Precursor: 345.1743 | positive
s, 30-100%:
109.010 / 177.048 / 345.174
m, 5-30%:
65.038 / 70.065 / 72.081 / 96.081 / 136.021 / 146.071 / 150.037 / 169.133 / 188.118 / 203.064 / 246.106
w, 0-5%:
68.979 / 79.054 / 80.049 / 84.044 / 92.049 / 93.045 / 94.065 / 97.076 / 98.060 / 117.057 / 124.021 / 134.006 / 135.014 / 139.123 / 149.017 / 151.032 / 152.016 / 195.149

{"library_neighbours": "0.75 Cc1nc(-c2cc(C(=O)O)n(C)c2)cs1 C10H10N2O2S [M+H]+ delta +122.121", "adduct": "[M+H]+", "neutral_mass": "344.1671", "formula": "C18H24N4OS", "diagnostic_ions": "70.065 = pyrrolinium (proline/pyrrolidine immonium)", "smiles": "CC(C)N1CCC(N2CCN(c3nc4ccccc4s3)CC2)C1=O", "name": "3-[4-(1,3-benzothiazol-2-yl)piperazin-1-yl]-1-(propan-2-yl)pyrrolidin-2-one", "instrument": "Orbitrap ID-X, MSn scans merged into one pseudo-MS2", "collision_energy": "merged NCE 20/40/45/60"}
